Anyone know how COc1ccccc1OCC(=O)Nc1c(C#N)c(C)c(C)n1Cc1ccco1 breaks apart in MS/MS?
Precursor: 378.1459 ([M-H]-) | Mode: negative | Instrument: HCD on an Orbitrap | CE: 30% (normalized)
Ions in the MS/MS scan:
97.0286[28] 108.0207[22] 123.0441[100][C7H7O2-] 134.0712[35][C7H8N3-] 156.0554[10][C9H6N3-] 160.0503[28][C8H6N3O-] 174.0658[90][C9H8N3O-] 214.0969[31][C12H12N3O-] 227.0808[8][C13H11N2O2-] 254.0915[8][C14H12N3O2-] 298.1176[59][C16H16N3O3-] 378.1433[8][C21H20N3O4-]
